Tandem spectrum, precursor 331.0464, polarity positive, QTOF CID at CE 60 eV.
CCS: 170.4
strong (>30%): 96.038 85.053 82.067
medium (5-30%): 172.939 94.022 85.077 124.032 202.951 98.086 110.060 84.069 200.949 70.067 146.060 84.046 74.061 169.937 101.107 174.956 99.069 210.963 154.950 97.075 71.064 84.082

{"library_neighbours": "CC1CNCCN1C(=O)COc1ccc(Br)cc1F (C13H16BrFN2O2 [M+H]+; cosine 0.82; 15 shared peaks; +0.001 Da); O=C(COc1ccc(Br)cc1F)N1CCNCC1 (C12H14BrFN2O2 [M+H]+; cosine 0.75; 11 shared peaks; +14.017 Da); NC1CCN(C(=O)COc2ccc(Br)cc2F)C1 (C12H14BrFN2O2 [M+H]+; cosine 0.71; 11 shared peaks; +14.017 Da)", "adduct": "[M+H]+", "formula": "C13H16BrFN2O2", "smiles": "C1(C)CN(C(=O)COc2ccc(Br)cc2F)CCN1"}
